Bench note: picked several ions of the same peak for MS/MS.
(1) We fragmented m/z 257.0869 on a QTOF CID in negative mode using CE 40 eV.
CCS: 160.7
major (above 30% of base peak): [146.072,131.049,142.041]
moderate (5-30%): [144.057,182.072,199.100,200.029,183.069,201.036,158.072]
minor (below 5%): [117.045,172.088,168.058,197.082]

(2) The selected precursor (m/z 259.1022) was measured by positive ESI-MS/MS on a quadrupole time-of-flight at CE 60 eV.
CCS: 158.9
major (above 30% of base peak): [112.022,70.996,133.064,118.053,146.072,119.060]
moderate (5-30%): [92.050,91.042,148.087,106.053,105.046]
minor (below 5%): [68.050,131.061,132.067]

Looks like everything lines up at 258.0942 from 257.0869 as [M-H]-, 258.0949 from 259.1022 as [M+H]+ neutral.
Q: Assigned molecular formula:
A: C13H14N4S
Q: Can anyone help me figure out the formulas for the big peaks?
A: from the [M-H]- precursor, 158.072 C9H8N3-; 146.072 C8H8N3-; 144.057 C8H6N3-; 142.041 C8H4N3-; 131.049 C7H5N3-
Q: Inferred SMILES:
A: Cc1ncc(CN(C)c2nc3ccccc3[nH]2)s1
